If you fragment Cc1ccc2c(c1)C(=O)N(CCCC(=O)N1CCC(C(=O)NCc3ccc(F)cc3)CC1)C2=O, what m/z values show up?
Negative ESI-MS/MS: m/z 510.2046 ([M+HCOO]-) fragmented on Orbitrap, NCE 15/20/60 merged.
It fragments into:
strong (>30%): 44.998 160.040
medium (5-30%): 235.125 464.201
weak (<5%): 84.045 510.202
